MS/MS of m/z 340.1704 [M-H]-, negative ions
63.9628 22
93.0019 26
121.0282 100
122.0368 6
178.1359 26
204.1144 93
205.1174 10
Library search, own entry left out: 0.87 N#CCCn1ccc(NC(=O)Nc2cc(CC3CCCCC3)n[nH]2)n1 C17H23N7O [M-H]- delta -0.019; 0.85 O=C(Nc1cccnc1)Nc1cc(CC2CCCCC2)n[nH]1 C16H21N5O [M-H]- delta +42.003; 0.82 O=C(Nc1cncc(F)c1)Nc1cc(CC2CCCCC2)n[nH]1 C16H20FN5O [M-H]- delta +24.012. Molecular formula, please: C16H27N3O3S. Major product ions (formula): 204.1144 C11H14N3O-; 178.1359 C10H16N3-; 122.0368 C5H4N3O-; 93.0019 C2H5O2S-; 63.9628 O2S-. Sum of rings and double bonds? 5. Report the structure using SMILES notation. CC(C)S(=O)(=O)C(C)C(=O)Nc1cc(CC2CCCCC2)n[nH]1. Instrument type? Bruker timsTOF Pro 2. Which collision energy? 60 eV. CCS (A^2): 190.4.
